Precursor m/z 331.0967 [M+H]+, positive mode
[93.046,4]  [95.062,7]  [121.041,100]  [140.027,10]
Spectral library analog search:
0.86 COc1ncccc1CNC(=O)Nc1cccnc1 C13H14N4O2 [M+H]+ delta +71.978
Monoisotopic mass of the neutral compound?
330.0884
Which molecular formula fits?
C16H15ClN4O2
MS2 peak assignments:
140.027 C7H7ClN+; 95.062 C5H7N2+
Canonical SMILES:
O=C(Nc1ccncc1)NC1CCN(c2ccccc2Cl)C1=O
Instrument:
Bruker timsTOF Pro 2
CE:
60 eV
CCS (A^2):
179.2
